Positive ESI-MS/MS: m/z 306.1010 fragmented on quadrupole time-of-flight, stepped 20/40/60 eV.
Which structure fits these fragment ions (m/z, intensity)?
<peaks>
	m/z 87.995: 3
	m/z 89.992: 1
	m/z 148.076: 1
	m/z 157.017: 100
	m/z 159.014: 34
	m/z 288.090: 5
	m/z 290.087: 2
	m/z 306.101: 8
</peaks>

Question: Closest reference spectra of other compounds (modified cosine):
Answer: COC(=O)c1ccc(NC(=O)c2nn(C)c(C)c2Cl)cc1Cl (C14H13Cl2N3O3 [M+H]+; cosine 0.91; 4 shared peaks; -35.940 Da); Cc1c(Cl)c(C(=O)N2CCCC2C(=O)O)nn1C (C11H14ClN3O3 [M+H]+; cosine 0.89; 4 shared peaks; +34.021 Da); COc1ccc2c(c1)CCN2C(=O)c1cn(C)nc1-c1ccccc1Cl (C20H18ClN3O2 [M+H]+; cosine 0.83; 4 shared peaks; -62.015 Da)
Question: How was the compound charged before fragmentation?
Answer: [M+H]+
Question: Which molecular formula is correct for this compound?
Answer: C15H16ClN3O2
Question: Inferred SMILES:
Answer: Cc1c(Cl)c(C(=O)N2CCCc3cccc(O)c32)nn1C
Question: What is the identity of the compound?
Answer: 1-(4-chloro-1,5-dimethyl-1H-pyrazole-3-carbonyl)-1,2,3,4-tetrahydroquinolin-8-ol
